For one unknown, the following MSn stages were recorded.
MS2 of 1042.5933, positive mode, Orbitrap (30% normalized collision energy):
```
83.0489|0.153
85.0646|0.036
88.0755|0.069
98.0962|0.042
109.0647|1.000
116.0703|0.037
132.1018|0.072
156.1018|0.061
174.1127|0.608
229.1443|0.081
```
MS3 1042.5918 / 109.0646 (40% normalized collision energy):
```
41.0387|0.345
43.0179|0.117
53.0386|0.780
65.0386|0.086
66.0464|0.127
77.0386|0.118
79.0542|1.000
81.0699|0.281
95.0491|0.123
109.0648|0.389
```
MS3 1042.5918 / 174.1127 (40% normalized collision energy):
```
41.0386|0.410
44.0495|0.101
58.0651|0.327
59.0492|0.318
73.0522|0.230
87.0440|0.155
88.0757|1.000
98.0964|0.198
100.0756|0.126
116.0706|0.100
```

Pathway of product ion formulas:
C53H88NO19+, minus C46H79NO18 gives C7H9O+
Question: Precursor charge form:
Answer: [M+H]+
Question: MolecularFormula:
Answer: C53H87NO19
Question: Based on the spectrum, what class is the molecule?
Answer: Organooxygen compounds / Carbohydrates and carbohydrate conjugates
Question: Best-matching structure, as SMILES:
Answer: CCC1OC(=O)CC(OC(C)=O)C(C)C(OC2OC(C)C(OC3CC(C)(O)C(OC(=O)CC(C)C)C(C)O3)C(N(C)C)C2O)C(CC=O)CC(C)C(=O)C=CC(C)=CC1COC1OC(C)C(O)C(OC)C1OC
Question: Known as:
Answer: Tylvalosin
Question: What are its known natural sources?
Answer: Streptomyces thermotolerans
